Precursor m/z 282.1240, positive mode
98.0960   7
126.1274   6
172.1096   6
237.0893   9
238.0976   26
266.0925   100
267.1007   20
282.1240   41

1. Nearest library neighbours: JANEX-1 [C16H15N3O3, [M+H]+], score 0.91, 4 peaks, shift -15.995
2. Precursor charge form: [M+H]+
3. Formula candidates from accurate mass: C7H17FN7O2P (+0.7 ppm), C16H15N3O2 (+1.1 ppm), C11H18F3N3S (-2.2 ppm), C8H19N5O4S (+3.4 ppm); 12 CHNOPSFCl formulas within 5 ppm
4. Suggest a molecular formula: C16H15N3O2
5. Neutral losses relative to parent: CH3 (a methyl radical) to 267.1007
6. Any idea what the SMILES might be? COc1cc2ncnc(Nc3ccccc3)c2cc1OC
7. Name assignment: 6,7-dimethoxy-N-phenylquinazolin-4-amine
8. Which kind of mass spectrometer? Orbitrap ID-X
9. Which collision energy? 45% (normalized)
